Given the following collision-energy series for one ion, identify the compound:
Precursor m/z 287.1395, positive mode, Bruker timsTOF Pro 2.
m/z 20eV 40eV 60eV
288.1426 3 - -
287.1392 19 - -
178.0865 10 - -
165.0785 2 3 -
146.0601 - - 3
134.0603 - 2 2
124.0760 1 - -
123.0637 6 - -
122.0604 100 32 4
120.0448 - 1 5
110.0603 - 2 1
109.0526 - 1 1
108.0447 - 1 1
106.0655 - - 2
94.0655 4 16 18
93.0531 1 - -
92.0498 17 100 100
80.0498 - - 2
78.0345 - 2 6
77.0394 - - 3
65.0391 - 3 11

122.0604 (C7H8NO+) is most intense at low collision energy but is overtaken by 92.0498 (C6H6N+) at high collision energy.
{"adduct": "[M+H]+", "formula": "C16H18N2O3", "smiles": "c12ccccc1OC(CO)CN2Cc1cccnc1OC"}
